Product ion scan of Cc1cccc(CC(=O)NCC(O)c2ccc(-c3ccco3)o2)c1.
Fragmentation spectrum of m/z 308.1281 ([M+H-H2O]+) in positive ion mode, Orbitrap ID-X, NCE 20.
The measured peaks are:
{"peak_mz": [176.0706, 105.0698, 158.0600, 148.0756, 308.1282], "i": [100, 17, 5, 4, 4]}
